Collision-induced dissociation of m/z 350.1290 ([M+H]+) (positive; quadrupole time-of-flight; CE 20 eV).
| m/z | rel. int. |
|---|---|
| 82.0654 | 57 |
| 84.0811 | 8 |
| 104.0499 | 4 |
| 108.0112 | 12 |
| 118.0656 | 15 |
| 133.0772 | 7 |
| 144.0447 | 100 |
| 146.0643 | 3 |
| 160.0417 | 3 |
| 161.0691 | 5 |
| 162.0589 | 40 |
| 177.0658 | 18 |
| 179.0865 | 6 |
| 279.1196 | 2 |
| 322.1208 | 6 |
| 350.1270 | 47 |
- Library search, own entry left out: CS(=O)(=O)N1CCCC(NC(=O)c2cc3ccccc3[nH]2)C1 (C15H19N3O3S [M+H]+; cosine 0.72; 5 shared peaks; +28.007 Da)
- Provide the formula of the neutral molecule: C15H19N5O3S
- Interpreted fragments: 162.0589 C6H12NO2S+, 160.0417 C6H10NO2S+, 108.0112 C2H6NO2S+, 84.0811 C5H10N+, 82.0654 C5H8N+
- Which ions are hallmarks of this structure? 84.0811 = tetrahydropyridinium (piperidine type)
- Present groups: amide, sulfonamide, benzene ring, piperidine
- Structure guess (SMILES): CS(=O)(=O)N1CCC(NC(=O)c2cn(-c3ccccc3)nn2)CC1
- Can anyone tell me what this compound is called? N-(1-methanesulfonylpiperidin-4-yl)-1-phenyl-1H-1,2,3-triazole-4-carboxamide
